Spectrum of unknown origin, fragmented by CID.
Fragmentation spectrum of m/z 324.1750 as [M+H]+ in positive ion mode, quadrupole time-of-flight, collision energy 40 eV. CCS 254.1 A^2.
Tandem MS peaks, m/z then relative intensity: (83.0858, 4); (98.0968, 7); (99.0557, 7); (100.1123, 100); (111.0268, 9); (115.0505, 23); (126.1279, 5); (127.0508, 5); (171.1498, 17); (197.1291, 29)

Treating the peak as [M+H]+ leaves a neutral of 324.1750 - 1.0073 = 323.1677 Da.
Searched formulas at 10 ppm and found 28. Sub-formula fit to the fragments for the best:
C13H26FN3O3S -0.5 ppm, 100%
C16H25N3O2S +3.0 ppm, 100%
C13H23F2N3O4 +6.4 ppm, 95%
C13H21N7O3 -8.9 ppm, 95%
C16H22FN3O3 +9.9 ppm, 95%
Tied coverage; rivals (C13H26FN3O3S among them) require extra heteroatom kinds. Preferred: C16H25N3O2S, +3.0 ppm, RDBE 6.
The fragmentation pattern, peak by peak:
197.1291 C10H17N2O2+, loss of C6H9NS
171.1498 C9H19N2O+, loss of C7H7NOS
115.0505 C4H7N2O2+, loss of C12H19NS
111.0268 C6H7S+, loss of C10H19N3O2
100.1123 C6H14N+, loss of C10H12N2O2S
Cleaved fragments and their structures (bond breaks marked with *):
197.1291 *C(=O)NC(C)C(=O)N1CCCCC1C
171.1498 *NC(C)C(=O)N1CCCCC1C
115.0505 *NC(=O)NC(C)C(*)=O
111.0268 *CCc1cccs1
Identified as CC(NC(=O)NCCc1cccs1)C(=O)N1CCCCC1C (molecular formula C16H25N3O2S).
Isomers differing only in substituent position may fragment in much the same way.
